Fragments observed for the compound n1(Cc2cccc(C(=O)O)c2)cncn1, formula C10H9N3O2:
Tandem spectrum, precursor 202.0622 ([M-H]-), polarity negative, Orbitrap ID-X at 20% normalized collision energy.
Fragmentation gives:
202.0615:24
158.0717:100
135.0070:7
131.0608:3
68.0249:72
